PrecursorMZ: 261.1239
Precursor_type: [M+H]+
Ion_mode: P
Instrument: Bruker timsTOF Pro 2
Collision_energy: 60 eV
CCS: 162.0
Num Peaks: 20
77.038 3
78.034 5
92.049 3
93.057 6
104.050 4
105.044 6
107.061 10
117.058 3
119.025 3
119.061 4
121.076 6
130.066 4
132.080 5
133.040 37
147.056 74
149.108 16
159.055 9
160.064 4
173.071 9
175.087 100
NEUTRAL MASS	260.1161
PRECURSOR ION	C14H17N2O3+
FRAGMENTS	175.087 C10H11N2O+; 149.108 C9H13N2+; 147.056 C8H7N2O+; 133.040 C7H5N2O+; 107.061 C6H7N2+
FORMULA	C14H16N2O3
RDBE	8
GROUPS	carboxylic acid, amide, pyridine
SMILES	C1CCc2cc(NC(=O)C3(C(=O)O)CC3)cnc2C1
